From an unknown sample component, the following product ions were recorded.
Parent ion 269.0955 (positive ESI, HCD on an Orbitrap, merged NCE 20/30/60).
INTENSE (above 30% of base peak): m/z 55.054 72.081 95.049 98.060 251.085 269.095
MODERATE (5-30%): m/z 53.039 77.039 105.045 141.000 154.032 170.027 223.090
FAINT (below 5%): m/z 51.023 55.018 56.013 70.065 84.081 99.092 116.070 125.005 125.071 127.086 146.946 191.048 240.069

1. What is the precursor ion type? [M+H]+
2. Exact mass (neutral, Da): 268.0882
3. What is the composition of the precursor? C12H17N2O3S+
4. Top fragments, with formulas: 98.060 C5H8NO+; 95.049 C6H7O+; 72.081 C4H10N+
5. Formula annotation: C12H16N2O3S
6. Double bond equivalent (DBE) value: 6
7. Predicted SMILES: O=C(CNS(=O)(=O)c1ccccc1)N1CCCC1
